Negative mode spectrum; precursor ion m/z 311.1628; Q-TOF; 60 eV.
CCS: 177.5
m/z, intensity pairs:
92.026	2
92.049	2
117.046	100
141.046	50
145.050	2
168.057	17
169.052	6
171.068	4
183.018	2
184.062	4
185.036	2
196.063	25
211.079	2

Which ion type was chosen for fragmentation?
[M-H]-
Anyone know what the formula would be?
C16H20N6O
Best-matching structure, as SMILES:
CC(C)CC(O)CNc1ccc2nnc(-c3ccncc3)n2n1
Compound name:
4-methyl-1-{[3-(pyridin-4-yl)-[1,2,4]triazolo[4,3-b]pyridazin-6-yl]amino}pentan-2-ol
